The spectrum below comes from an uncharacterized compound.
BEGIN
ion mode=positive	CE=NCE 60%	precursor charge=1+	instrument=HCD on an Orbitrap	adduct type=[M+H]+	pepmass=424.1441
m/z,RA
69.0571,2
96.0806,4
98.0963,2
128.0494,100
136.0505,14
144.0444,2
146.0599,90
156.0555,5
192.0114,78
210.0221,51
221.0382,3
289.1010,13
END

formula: C21H21N5O3S
groups: sulfonamide, benzene ring, pyridine, piperidine, imidazole
smiles: O=S(=O)(c1cccc2cccnc12)N1CCC(COc2ccc3nccn3n2)CC1
